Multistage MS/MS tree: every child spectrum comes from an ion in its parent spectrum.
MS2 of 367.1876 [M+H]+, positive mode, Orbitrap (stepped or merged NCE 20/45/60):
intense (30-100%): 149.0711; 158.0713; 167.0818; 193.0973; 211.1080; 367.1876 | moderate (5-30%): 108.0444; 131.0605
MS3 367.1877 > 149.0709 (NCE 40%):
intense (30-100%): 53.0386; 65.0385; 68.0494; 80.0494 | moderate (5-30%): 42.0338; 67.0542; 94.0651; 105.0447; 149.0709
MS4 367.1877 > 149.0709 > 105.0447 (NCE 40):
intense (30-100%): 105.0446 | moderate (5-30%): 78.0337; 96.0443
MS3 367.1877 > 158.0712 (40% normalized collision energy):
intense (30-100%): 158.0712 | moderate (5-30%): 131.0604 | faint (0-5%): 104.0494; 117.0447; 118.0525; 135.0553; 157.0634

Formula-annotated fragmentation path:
C19H23N6O2+ -(C11H14N4O)-> C8H9N2O+ -(C2H4O)-> C6H5N2+
C19H23N6O2+ -(C10H15N3O2)-> C9H8N3+
formula	C19H22N6O2
smiles	CC1Cc2c(C(=O)NCc3cccnc3-n3ccnc3)nn(C)c2C(C)O1
